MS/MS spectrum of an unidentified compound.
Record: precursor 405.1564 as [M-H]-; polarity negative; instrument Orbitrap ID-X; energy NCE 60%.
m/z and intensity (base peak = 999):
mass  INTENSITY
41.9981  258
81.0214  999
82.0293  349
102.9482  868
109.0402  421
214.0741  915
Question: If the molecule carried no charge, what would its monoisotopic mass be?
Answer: 406.1641
Question: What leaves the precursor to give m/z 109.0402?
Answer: C17H16N2O3
Question: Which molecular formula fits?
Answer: C22H22N4O4
Question: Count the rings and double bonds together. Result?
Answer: 14
Question: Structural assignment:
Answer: COc1ccccc1CNC(=O)Cn1nc(C(=O)Nc2ccc(C)cc2)ccc1=O
